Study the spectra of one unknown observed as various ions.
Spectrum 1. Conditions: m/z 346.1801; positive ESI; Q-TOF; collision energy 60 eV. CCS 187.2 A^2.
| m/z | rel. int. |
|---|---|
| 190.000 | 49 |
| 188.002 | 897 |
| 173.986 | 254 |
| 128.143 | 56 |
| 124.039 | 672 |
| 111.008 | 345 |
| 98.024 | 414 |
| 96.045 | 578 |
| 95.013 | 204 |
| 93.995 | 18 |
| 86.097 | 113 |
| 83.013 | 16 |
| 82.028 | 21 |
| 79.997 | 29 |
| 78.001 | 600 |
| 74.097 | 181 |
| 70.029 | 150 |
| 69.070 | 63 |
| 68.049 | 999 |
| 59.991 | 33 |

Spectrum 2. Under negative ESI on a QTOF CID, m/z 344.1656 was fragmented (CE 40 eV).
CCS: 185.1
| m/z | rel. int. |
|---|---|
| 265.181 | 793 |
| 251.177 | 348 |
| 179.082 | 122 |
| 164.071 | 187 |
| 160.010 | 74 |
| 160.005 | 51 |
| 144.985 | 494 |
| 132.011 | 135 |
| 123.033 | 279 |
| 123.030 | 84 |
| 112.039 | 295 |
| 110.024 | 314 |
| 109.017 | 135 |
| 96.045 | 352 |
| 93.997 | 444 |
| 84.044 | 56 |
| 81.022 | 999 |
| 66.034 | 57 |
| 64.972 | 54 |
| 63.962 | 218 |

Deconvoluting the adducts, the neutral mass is 345.1728 from 346.1801 as [M+H]+; 345.1729 from 344.1656 as [M-H]-.
Suggest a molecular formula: C15H27N3O4S. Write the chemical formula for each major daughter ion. from the [M+H]+ precursor, 188.002 C6H6NO4S+; 124.039 C6H6NO2+; 96.045 C5H6NO+; 78.001 CH4NOS+; 68.049 C4H6N+. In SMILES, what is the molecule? N(CC(C(C)C)N(CC)CC)C(=O)c1ccc(S(=O)(=O)NC)o1.
